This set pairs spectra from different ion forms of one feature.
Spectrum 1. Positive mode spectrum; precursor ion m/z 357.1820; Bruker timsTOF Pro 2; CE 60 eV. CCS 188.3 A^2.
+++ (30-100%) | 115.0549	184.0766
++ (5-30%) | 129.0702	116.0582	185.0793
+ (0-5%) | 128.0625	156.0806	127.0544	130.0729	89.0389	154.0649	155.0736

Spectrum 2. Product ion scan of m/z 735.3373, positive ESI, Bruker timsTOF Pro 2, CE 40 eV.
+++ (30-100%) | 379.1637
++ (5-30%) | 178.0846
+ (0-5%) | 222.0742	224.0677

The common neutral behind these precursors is 356.1747 from 357.1820 as [M+H]+, 356.1740 from 735.3373 as [2M+Na]+.
- State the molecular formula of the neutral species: C20H24N2O4
- Fragmentation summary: from the [2M+Na]+ precursor, 379.1637 C20H24N2NaO4+; 222.0742 C9H13NNaO4+; 178.0846 C8H13NNaO2+
- Which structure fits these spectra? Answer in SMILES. Cn1c(C(=O)N(CCC(=O)O)C2CCOCC2)ccc1-c1ccccc1
